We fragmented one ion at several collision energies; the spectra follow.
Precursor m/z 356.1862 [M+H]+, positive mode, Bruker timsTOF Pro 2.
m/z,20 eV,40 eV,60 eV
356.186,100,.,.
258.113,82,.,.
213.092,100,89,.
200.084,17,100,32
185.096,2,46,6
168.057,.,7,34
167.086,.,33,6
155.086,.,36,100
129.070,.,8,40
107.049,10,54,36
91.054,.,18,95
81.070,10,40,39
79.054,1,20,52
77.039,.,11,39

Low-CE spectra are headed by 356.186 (C21H26NO4+); high-CE spectra are headed by 155.086 (C12H11+).
Provide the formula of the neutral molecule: C21H25NO4. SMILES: Cc1ccc(Oc2ccc(OCC(=O)NC3CCC(O)CC3)cc2)cc1. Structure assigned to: N-(4-hydroxycyclohexyl)-2-[4-(4-methylphenoxy)phenoxy]acetamide.
